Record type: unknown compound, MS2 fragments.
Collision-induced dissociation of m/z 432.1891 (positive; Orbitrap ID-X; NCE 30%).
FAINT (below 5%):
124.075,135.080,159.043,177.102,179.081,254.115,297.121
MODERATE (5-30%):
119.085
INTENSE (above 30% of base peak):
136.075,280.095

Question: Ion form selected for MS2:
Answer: [M+H]+
Question: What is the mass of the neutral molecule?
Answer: 431.1821
Question: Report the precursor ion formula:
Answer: C23H25F3N3O2+
Question: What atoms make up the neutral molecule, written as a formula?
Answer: C23H24F3N3O2
Question: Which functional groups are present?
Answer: amide, benzene ring, pyridine, trifluoromethyl
Question: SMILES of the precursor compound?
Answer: Cc1cc(C)c(CNC(=O)c2c(C)cn(Cc3ccc(C(F)(F)F)cc3)c2C)c(=O)[nH]1
Question: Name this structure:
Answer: DM-01
